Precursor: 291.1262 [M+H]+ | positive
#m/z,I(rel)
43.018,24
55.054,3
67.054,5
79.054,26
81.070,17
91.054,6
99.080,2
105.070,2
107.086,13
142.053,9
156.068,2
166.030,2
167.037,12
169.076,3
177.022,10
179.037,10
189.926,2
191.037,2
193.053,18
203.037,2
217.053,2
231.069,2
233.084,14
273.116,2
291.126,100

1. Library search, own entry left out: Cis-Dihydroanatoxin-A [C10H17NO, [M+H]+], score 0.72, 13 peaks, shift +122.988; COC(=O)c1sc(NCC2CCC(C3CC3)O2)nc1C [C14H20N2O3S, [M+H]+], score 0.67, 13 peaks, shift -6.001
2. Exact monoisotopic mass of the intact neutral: 290.1186
3. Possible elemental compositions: C11H16F2N4O3 (-0.4 ppm), C16H19ClN2O (+1.1 ppm), C15H19N2O2P (+1.8 ppm), C14H24ClO2P (-4.6 ppm); 14 CHNOPSFCl formulas within 5 ppm
4. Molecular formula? C16H19ClN2O
5. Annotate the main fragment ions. 193.053 C10H10ClN2+, 79.054 C6H7+, 43.018 C2H3O+
6. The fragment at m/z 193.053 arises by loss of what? C6H10O
7. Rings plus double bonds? 8
8. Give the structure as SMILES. Cc1c(N2C3CCC2CC(C)(O)C3)ccc(C#N)c1Cl
9. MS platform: Orbitrap ID-X
10. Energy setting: stepped or merged NCE 20/45/60
